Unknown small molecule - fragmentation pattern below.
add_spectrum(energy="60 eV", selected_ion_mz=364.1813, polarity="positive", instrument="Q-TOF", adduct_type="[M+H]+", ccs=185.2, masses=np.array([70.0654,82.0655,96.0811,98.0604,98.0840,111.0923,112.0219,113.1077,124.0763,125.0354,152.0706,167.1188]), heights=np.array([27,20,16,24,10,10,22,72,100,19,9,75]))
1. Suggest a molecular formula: C17H25N5O2S
2. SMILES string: n1c(C(C)C)noc1CCC(=O)N1CCN(C(C)c2nccs2)CC1
3. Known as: 3-[3-(propan-2-yl)-1,2,4-oxadiazol-5-yl]-1-{4-[1-(1,3-thiazol-2-yl)ethyl]piperazin-1-yl}propan-1-one
